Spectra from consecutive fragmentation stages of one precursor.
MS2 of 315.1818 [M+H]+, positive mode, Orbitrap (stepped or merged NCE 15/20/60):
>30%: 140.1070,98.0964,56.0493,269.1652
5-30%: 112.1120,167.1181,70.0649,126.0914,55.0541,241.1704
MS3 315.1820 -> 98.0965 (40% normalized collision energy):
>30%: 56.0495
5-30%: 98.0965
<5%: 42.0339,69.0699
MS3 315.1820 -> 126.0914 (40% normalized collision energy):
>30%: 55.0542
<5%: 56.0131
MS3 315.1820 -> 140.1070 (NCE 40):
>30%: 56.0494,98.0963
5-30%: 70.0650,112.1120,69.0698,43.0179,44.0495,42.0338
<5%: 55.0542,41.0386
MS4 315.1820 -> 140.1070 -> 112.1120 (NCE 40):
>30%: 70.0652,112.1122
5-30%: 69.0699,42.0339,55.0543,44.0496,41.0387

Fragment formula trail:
C17H23N4O2+ -(C11H11N3O2)-> C6H12N+
C17H23N4O2+ -(C10H11N3O)-> C7H12NO+
C17H23N4O2+ -(C9H9N3O)-> C8H14NO+ -(CO)-> C7H14N+
1. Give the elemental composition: C17H22N4O2
2. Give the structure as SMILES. CC1CCN(C(=O)Cn2cc(C(O)c3ccccc3)nn2)CC1
